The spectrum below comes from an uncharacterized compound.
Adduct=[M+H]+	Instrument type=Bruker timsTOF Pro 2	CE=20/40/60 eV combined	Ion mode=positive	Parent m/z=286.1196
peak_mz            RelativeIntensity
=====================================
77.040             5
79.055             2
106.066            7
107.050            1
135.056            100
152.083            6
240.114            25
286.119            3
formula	C15H15N3O3
smiles	O=C(NC(C(=O)O)c1ccccc1)c1n[nH]c2c1CCC2
